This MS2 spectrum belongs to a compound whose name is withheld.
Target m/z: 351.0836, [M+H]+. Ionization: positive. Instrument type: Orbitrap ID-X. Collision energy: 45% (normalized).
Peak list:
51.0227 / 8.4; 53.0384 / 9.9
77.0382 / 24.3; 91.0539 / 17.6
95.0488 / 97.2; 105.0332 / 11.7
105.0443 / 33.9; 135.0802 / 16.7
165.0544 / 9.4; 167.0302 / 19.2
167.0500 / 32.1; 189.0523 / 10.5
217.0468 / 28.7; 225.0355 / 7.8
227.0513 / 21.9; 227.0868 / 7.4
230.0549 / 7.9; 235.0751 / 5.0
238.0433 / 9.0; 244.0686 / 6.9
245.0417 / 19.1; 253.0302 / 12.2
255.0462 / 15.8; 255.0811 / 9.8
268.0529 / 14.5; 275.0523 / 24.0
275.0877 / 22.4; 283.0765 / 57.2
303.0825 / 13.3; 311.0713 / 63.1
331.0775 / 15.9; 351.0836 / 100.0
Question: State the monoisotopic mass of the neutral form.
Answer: 350.0766
Question: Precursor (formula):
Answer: C18H14F3O4+
Question: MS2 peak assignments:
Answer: 311.0713 C18H12FO4+, 283.0765 C17H12FO3+, 217.0468 C10H8F3O2+, 95.0488 C6H7O+, 77.0382 C6H5+
Question: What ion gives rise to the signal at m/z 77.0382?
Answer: C6H5+
Question: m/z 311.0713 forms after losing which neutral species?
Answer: F2H2
Question: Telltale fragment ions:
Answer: 77.0382 = phenyl
Question: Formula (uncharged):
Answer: C18H13F3O4
Question: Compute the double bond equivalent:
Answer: 11
Question: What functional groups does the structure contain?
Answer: methoxy; benzene ring; trifluoromethyl
Question: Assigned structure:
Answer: COc1cc(C)c2c(=O)c(Oc3ccccc3)c(C(F)(F)F)oc2c1
